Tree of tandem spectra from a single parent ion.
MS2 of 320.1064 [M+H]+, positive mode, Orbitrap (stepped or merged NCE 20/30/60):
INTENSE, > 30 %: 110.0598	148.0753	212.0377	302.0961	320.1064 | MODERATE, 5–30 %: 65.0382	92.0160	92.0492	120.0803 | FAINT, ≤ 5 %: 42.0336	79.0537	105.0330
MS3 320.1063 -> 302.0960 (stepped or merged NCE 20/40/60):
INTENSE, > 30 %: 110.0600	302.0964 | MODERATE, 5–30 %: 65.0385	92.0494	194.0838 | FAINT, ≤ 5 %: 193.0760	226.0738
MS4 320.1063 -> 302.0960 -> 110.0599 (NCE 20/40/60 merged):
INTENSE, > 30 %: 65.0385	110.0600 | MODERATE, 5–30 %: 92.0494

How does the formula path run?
C15H18N3O3S+ -(H2O)-> C15H16N3O2S+
FORMULA	C15H17N3O3S
SMILES	CN(C)S(=O)(=O)c1ccc(C(=O)NCc2ccccn2)cc1
